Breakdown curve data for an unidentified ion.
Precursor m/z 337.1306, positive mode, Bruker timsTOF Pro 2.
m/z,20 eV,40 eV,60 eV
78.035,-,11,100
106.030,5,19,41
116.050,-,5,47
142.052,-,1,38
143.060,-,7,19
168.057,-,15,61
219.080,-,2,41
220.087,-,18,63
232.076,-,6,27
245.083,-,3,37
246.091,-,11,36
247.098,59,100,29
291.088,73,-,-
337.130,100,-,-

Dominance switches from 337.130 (C18H17N4O3+) to 78.035 (C5H4N+) across the collision energy range.
1. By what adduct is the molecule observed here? [M+H]+
2. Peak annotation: 291.088 C16H11N4O2+, 247.098 C15H11N4+, 245.083 C15H9N4+, 168.057 C10H6N3+, 143.060 C9H7N2+, 142.052 C9H6N2+, 106.030 C6H4NO+, 78.035 C5H4N+
3. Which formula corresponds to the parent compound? C18H16N4O3
4. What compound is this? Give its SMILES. CCOC(=O)c1ccn(-c2ccccc2NC(=O)c2ccncc2)n1
